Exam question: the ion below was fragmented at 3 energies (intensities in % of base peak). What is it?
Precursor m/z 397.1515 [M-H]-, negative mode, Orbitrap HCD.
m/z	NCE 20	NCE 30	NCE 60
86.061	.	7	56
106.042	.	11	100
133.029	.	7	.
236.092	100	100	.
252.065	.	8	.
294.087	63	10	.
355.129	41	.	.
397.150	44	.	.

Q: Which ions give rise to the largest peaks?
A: 294.087 C16H12N3O3-; 236.092 C12H14NO4-; 86.061 C4H8NO-
Q: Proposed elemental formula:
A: C20H22N4O5
Q: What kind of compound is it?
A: Phenylpropanoids and polyketides / Depsides and depsidones
Q: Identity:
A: Camostat Mesilate
Q: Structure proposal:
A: CN(C)C(=O)COC(=O)Cc1ccc(OC(=O)c2ccc(N=C(N)N)cc2)cc1
